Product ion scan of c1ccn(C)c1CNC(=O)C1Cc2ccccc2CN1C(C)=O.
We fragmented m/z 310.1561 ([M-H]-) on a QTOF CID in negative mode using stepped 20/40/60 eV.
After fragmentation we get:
strong (>30%): 268.146 [C16H18N3O-]
medium (5-30%): 115.055 [C9H7-] 156.081 [C11H10N-] 310.156 [C18H20N3O2-]
weak (<5%): 130.065 [C9H8N-] 132.081 [C9H10N-] 151.088 [C8H11N2O-] 158.061 [C10H8NO-] 174.092 [C11H12NO-] 200.070 [C12H10NO2-] 241.134 [C15H17N2O-]
Collision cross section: 174.6
